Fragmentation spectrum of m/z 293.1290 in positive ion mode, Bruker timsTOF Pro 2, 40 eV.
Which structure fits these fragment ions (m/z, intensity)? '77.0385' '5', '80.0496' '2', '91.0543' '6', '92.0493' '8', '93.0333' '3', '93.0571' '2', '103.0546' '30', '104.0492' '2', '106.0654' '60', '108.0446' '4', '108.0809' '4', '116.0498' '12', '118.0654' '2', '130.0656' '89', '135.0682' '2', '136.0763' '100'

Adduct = [M+H]+
Neutral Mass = 292.1212
Formula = C18H16N2O2
Rdbe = 12
Groups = amide; nitrile; benzene ring
Smiles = N#Cc1ccc(CCC(=O)N2CCOc3ccccc32)cc1
Name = 4-[3-(3,4-dihydro-2H-1,4-benzoxazin-4-yl)-3-oxopropyl]benzonitrile
